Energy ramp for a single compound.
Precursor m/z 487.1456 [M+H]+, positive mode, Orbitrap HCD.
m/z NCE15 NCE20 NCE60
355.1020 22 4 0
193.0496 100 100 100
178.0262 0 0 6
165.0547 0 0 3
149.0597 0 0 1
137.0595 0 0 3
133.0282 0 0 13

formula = C21H26O13
class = Phenylpropanoids and polyketides > Coumarins and derivatives
np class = Shikimates and Phenylpropanoids > Coumarins
name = Fabiatrin
smiles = COc1cc2ccc(=O)oc2cc1OC1OC(COC2OCC(O)C(O)C2O)C(O)C(O)C1O
main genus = Atractylodes
